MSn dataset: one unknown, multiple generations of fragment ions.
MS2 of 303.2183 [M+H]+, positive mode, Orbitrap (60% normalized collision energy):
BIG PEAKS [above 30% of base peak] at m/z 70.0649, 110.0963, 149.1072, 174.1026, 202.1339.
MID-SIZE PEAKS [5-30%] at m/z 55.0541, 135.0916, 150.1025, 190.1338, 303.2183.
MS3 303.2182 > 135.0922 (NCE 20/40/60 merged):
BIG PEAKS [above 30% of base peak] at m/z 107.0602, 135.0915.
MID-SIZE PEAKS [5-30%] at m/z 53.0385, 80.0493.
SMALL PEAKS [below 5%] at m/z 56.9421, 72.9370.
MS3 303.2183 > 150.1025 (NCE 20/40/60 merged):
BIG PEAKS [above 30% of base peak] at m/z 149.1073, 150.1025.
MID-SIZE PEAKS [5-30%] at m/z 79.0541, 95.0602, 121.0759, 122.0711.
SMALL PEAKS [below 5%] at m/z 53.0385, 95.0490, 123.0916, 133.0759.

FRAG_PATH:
C17H27N4O+ -(C9H16N2O)-> C8H11N2+
C17H27N4O+ -(C9H15NO)-> C8H12N3+
- Molecular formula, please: C17H26N4O
- Resolved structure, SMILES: c1nc2c(c(NC3CCN(C4CCOCC4)C3)n1)CCCC2
